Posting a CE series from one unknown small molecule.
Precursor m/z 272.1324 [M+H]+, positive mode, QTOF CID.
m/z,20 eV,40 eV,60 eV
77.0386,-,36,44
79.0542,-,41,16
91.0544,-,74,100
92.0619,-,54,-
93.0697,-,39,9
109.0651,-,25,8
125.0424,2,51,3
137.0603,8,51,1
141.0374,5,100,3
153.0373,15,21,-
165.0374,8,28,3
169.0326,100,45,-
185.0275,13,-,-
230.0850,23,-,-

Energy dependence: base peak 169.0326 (C8H9O2S+) at low CE -> 91.0544 (C7H7+) at high CE.
{"fragments": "230.0850 C10H16NO3S+; 185.0275 C8H9O3S+; 169.0326 C8H9O2S+; 165.0374 C9H9OS+; 153.0373 C8H9OS+; 141.0374 C7H9OS+; 125.0424 C7H9S+; 93.0697 C7H9+", "formula": "C13H21NO3S", "smiles": "CCCOc1cc(C)c(C)cc1S(=O)(=O)N(C)C", "name": "N,N,4,5-tetramethyl-2-propoxybenzene-1-sulfonamide"}
